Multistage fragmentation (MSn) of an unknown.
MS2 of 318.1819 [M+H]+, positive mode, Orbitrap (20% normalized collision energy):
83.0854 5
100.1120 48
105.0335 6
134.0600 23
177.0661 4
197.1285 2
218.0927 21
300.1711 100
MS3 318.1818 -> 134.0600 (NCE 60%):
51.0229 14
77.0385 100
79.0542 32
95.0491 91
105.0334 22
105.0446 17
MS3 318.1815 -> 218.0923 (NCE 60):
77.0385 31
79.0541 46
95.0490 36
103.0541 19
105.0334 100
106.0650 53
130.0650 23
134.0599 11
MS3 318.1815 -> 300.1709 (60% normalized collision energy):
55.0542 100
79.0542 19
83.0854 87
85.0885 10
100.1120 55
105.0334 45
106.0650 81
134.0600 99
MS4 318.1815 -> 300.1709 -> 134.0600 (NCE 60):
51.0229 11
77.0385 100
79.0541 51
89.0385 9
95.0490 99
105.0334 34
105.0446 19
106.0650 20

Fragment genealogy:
C17H24N3O3+ -(C6H12O)-> C11H12N3O2+
C17H24N3O3+ -(H2O)-> C17H22N3O2+
{"formula": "C17H23N3O3", "name": "3-(3-hydroxy-2,3-dimethylbutan-2-yl)-1-(3-methyl-5-phenyl-1,2-oxazol-4-yl)urea", "smiles": "c1ccccc1-c1onc(C)c1NC(=O)NC(C)(C)C(C)(C)O"}
